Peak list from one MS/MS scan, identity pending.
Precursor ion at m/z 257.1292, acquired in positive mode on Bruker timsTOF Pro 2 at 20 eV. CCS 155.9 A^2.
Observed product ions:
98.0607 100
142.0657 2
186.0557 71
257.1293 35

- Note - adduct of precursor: [M+H]+
- Write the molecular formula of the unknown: C15H16N2O2
- Structure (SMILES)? Cc1ccc2cccc(OC(=O)N3CCCC3)c2n1
- Which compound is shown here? 2-methylquinolin-8-yl pyrrolidine-1-carboxylate
